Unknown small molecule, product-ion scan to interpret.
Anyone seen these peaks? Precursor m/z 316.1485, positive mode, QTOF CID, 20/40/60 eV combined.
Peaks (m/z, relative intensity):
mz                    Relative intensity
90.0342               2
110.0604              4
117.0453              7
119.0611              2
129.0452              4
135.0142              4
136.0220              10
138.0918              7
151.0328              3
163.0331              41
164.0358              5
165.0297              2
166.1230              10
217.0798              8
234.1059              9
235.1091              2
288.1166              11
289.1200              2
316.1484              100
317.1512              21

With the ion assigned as [M+H]+, the free molecule has mass 316.1485 - 1.0073 = 315.1412.
Note: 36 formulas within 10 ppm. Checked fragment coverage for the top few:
C14H22FN3O2S -1.4 ppm, 71%
C17H21N3OS +2.2 ppm, 79%
C16H23ClFNO2 +3.5 ppm, 61%
C10H18FN9S +7.1 ppm, 66%
C8H20F2N7O2P +8.9 ppm, 62%
C17H21N3OS explains the most fragment signal, so it is taken as the formula (+2.2 ppm, 9 rings plus double bonds).
Taking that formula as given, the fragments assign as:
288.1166 C15H18N3OS+, loss of ethylene (C2H4)
234.1059 C12H16N3S+, loss of C5H6O
217.0798 C12H13N2S+, loss of C5H9NO
166.1230 C10H16NO+, loss of C7H6N2S
163.0331 C8H7N2S+, loss of C9H15NO
138.0918 C8H12NO+, loss of C9H10N2S
136.0220 C7H6NS+, loss of C10H16N2O
135.0142 C7H5NS+, loss of C10H17N2O
110.0604 C6H8NO+, loss of C11H14N2S
Parts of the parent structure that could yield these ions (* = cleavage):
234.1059 *NC1CCN(c2snc3ccccc23)CC1
217.0798 *C1CCN(c2snc3ccccc23)CC1
166.1230 *CCC(CC*)NC(=O)C1CCC1
136.0220 *c1snc2ccccc12
Candidate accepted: O=C(NC1CCN(c2snc3ccccc23)CC1)C1CCC1, C17H21N3OS.
